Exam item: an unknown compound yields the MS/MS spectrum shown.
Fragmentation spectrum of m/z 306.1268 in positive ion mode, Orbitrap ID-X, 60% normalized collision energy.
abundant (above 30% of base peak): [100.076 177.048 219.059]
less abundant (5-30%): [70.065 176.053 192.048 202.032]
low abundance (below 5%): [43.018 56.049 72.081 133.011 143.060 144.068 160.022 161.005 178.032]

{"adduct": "[M+H]+", "neutral_mass": "305.1198", "precursor_ion": "C15H20N3O2S+", "fragments": "219.059 C11H11N2OS+; 177.048 C9H9N2S+; 100.076 C5H10NO+", "neutral_losses": "C4H9NO (morpholine) to 219.059", "diagnostic_ions": "100.076 = methylene-morpholinium", "formula": "C15H19N3O2S", "rdbe": "8", "groups": "tertiary amine; morpholine; thiophene; pyrimidine", "smiles": "O=c1[nH]c(CN2CCOCC2)nc2sc3c(c12)CCCC3"}
